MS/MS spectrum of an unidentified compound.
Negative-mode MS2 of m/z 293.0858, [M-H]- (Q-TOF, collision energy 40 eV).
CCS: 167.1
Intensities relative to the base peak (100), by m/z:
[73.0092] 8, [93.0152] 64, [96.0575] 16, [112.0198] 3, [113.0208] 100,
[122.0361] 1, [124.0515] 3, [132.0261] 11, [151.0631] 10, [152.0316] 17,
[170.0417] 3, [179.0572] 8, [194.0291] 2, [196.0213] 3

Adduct [M-H]- -> M = 293.0858 + 1.0073 = 294.0931 Da
Mass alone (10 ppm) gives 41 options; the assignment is C13H12F2N4O2, error +0.8 ppm, RDBE 9.
Fragment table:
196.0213 C9H4F2NO2-, loss of C4H7N3
179.0572 C7H7N4O2-, loss of C6H4F2
152.0316 C8H4F2N-, loss of C5H7N3O2
113.0208 C6H3F2-, loss of C7H8N4O2
93.0152 C6H2F-, loss of C7H9FN4O2
Observed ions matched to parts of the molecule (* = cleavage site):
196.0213 *C(=O)CNC(=O)c1cc(F)cc(F)c1
179.0572 *C(=O)NCC(=O)Nc1cnn(C)c1
113.0208 *c1cc(F)cc(F)c1
So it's Cn1cc(NC(=O)CNC(=O)c2cc(F)cc(F)c2)cn1, which fits C13H12F2N4O2.
